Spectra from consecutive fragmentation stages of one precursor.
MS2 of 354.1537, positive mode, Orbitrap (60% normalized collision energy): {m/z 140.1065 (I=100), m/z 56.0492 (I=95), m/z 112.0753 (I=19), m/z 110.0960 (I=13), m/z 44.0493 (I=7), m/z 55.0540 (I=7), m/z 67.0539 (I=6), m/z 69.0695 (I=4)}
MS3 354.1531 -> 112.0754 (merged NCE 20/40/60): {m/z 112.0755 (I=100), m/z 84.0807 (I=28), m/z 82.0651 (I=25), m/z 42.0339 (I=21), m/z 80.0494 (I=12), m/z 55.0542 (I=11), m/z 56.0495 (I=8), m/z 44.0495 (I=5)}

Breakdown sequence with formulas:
C16H19F3N5O+ -(C10H9F3N4)-> C6H10NO+
{"adduct": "[M+H]+", "formula": "C16H18F3N5O", "name": "8-({1-[4-(trifluoromethyl)phenyl]-1H-1,2,3,4-tetrazol-5-yl}methyl)-5-oxa-8-azaspiro[3.5]nonane", "smiles": "n1(-c2ccc(C(F)(F)F)cc2)nnnc1CN1CCOC2(CCC2)C1"}
